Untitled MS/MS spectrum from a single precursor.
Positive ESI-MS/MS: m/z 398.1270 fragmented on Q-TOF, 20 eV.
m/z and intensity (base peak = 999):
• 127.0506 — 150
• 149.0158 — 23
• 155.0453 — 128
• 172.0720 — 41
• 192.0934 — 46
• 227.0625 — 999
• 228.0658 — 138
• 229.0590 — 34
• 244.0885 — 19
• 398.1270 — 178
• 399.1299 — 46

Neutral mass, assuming [M+H]+: 398.1270 - 1.0073 = 397.1197 Da.
Accurate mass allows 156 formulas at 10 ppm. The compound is C21H20ClN3O3 (+1.0 ppm, 13 rings plus double bonds).
Fragment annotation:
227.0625 C15H12Cl+, loss of C6H9N3O3
192.0934 C15H12+, loss of C6H9ClN3O3
172.0720 C6H10N3O3+, loss of C15H11Cl
155.0453 C6H7N2O3+, loss of C15H14ClN
127.0506 C5H7N2O2+, loss of C16H14ClNO
Structural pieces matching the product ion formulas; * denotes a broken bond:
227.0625 *Cc1cc(Cl)ccc1CC(*)c1ccccc1
172.0720 *N(*)C(=O)CN1CC(=O)N(C)C1=O
155.0453 *C(=O)CN1CC(=O)N(C)C1=O
127.0506 *CN1CC(=O)N(C)C1=O
Spectrum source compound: CN1C(=O)CN(CC(=O)N2Cc3cc(Cl)ccc3CC2c2ccccc2)C1=O, C21H20ClN3O3.
